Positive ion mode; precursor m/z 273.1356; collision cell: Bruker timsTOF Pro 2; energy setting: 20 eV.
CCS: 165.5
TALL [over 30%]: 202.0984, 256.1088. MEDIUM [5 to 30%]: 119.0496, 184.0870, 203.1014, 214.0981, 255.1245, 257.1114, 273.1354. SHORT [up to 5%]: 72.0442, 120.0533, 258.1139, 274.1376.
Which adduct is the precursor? [M+H]+
Give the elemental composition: C14H16N4O2
Label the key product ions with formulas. 256.1088 C14H14N3O2+, 255.1245 C14H15N4O+, 214.0981 C12H12N3O+, 202.0984 C11H12N3O+, 184.0870 C11H10N3+, 119.0496 C8H7O+
What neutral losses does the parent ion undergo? H3N (ammonia) to 256.1088, H2O (water) to 255.1245
Q: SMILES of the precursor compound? Cc1ccc(C(=O)Nc2ccn(CCC(N)=O)n2)cc1
